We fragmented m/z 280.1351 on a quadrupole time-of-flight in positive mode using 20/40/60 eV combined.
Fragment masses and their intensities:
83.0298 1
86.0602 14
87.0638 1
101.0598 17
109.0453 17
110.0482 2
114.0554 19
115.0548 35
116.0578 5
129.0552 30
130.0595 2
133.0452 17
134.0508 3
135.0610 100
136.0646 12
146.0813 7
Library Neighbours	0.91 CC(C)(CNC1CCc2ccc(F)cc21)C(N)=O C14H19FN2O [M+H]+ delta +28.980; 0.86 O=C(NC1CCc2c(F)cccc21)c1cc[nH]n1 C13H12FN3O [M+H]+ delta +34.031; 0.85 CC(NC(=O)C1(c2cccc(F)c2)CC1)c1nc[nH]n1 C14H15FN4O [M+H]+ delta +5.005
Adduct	[M+H]+
Formula	C15H18FNO3
Fragments	135.0610 C9H8F+; 133.0452 C9H6F+; 129.0552 C6H9O3+; 115.0548 C9H7+; 114.0554 C5H8NO2+; 109.0453 C7H6F+; 101.0598 C5H9O2+; 86.0602 C4H8NO+
Diagnostic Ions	109.0453 = fluorobenzyl
Smiles	COC(=O)CCCC(=O)NC1CCc2ccc(F)cc21
